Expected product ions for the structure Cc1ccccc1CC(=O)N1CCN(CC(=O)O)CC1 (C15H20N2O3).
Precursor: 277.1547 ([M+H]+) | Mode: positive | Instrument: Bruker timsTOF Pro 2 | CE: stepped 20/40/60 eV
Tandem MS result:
data = {77.0391: 8, 79.0550: 6, 84.0686: 2, 99.0923: 31, 103.0549: 7, 105.0704: 69, 145.0976: 100, 234.1125: 3, 277.1555: 27}
